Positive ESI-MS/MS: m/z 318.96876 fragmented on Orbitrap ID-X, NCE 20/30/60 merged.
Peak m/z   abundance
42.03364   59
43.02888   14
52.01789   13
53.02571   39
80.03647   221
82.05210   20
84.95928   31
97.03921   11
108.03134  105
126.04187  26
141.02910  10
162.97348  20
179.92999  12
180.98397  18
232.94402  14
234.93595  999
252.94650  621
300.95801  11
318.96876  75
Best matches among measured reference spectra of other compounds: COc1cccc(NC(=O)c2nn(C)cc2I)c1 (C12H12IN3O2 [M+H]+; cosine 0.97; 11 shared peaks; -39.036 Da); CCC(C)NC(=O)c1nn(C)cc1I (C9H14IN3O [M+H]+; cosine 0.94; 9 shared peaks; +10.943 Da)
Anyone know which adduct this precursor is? [M+H]+
So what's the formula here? C8H7IN4O2
Which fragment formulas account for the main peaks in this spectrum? 234.93595 C5H4IN2O+, 108.03134 C5H4N2O+, 80.03647 C4H4N2+
IHD? 7
Annotated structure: Cn1cc(I)c(C(=O)Nc2ccon2)n1
What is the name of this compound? 4-iodo-N-(3-isoxazolyl)-1-methyl-1H-pyrazole-3-carboxamide
